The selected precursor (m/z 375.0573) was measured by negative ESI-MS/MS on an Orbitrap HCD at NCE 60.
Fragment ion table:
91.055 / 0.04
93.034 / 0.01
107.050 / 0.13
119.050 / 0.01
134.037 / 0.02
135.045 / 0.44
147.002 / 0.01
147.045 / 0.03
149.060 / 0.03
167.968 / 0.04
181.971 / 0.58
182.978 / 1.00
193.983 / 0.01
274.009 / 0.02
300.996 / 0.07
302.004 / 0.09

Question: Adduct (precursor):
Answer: [M-H]-
Question: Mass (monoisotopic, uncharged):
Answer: 376.0648
Question: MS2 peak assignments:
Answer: 182.978 C7H4ClN2S-; 181.971 C7H3ClN2S-; 135.045 C8H7O2-
Question: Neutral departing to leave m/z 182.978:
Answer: C11H12O3
Question: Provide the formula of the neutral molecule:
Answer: C18H17ClN2O3S
Question: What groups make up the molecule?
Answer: amide, methoxy, benzene ring, thiazole, aryl chloride
Question: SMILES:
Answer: c1(OC)ccc(CCC(=O)Nc2nc3ccc(Cl)cc3s2)cc1OC
